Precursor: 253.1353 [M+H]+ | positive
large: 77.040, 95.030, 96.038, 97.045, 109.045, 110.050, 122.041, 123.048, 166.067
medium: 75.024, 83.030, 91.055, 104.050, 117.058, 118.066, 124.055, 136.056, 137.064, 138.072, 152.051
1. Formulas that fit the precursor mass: C15H21ClO (-0.3 ppm), C13H17FN2O2 (+2.4 ppm), C13H20N2OS (-6.4 ppm), C8H20N4O3S (+9.6 ppm); 12 CHNOPSFCl formulas within 10 ppm
2. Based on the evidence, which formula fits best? C13H17FN2O2
3. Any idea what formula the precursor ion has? C13H18FN2O2+
4. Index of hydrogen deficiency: 6
5. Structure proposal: CN(C)c1ccc(C(=O)NC2CC(O)C2)c(F)c1
6. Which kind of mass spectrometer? Bruker timsTOF Pro 2
7. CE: 60 eV
8. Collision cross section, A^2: 155.9
